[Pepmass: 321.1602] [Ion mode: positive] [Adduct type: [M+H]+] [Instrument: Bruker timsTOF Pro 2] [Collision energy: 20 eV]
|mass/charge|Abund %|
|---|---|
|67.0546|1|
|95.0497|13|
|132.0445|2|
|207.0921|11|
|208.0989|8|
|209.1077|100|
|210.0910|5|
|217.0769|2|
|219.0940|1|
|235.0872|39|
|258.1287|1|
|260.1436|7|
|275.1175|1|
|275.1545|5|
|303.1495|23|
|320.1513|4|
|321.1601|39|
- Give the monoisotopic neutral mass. 320.1525
- Formula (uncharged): C20H20N2O2
- Precursor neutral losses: H2O (water) to 303.1495
- Can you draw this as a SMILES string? c1cccc(-c2[nH]c3ccccc3c2NC(=O)C(O)C2CCC2)c1
